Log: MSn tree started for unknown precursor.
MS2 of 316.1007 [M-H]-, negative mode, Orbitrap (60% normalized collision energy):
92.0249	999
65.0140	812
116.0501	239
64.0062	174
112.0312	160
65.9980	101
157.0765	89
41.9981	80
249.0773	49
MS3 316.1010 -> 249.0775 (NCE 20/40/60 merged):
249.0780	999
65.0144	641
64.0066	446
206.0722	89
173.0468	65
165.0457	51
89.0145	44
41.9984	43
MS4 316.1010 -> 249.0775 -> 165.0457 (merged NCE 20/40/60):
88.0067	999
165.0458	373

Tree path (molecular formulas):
C15H12F2N5O- -(CH3F2N)-> C14H9N4O- -(C3H4N2O)-> C11H5N2-
{"formula": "C15H13F2N5O", "smiles": "Cc1nn(-c2ccccc2)cc1C(=O)Nc1cnn(C(F)F)c1", "name": "N-[1-(difluoromethyl)-1H-pyrazol-4-yl]-3-methyl-1-phenyl-1H-pyrazole-4-carboxamide"}
